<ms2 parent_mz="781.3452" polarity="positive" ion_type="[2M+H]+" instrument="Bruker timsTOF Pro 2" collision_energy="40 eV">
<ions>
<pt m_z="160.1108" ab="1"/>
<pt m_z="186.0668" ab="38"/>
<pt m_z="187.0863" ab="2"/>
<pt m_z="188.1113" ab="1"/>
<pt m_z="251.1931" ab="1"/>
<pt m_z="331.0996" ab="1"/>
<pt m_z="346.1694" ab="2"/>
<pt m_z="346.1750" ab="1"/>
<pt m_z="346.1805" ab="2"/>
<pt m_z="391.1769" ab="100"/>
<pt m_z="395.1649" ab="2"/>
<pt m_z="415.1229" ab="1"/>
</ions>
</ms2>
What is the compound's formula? C22H22N4O3
Top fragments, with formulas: 391.1769 C22H23N4O3+; 186.0668 C10H8N3O+
Note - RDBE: 14
Structure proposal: Cc1cc(-n2cncn2)ccc1C(=O)N1CCC(C(=O)O)(c2ccccc2)CC1
